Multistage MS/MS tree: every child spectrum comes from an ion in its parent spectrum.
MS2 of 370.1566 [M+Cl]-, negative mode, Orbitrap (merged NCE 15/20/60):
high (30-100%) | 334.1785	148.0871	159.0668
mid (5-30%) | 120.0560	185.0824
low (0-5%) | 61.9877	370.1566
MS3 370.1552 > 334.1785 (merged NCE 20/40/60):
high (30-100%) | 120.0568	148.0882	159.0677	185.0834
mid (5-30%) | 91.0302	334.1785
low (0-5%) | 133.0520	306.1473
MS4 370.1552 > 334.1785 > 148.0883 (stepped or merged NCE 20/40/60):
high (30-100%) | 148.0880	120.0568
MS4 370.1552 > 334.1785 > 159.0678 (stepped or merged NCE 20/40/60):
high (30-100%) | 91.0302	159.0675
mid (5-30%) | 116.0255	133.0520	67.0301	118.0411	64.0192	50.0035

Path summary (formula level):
C18H21ClN7- -(ClH)-> C18H20N7- -(C10H10N4)-> C8H10N3-
C18H21ClN7- -(ClH)-> C18H20N7- -(C10H13N3)-> C8H7N4-
1. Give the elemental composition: C18H21N7
2. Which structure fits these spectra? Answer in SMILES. c1nc(C2CCC2)cc(N2CCN(c3ncnc4cc[nH]c34)CC2)n1
